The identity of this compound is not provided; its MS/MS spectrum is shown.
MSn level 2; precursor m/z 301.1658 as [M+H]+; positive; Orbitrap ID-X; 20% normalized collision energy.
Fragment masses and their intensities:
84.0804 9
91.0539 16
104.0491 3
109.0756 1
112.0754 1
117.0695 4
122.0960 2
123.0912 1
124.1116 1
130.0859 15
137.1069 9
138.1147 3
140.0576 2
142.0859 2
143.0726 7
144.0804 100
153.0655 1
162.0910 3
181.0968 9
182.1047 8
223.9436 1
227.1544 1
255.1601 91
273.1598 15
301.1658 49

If [M+H]+ is correct, the neutral compound is 301.1658 - 1.0073 = 300.1585 Da.
Q: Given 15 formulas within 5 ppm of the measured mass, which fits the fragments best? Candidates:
C16H20N4O2 -0.3 ppm, 100%
C8H24N6O4S +1.8 ppm, 38%
C13H21FN4O3 -4.1 ppm, 67%
C9H17FN10O +4.8 ppm, 53%
Result: C16H20N4O2 explains the most MS/MS signal at -0.3 ppm, RDBE 9.
Product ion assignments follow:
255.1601 C15H19N4+, loss of formic acid (or H2O + CO) (CH2O2)
130.0859 C6H12NO2+, loss of C10H9N3
104.0491 C7H6N+, loss of C9H15N3O2
91.0539 C7H7+, loss of C9H14N4O2; benzyl/tropylium
84.0804 C5H10N+, loss of C11H11N3O2; tetrahydropyridinium (piperidine type)
Substructures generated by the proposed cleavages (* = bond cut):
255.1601 *C1CCCCN1Cc1cn(Cc2ccccc2)nn1
130.0859 *N1CCCCC1C(=O)O
91.0539 *Cc1ccccc1
84.0804 *C1CCCCN1*
Solution: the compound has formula C16H20N4O2 and SMILES O=C(O)C1CCCCN1Cc1cn(Cc2ccccc2)nn1.
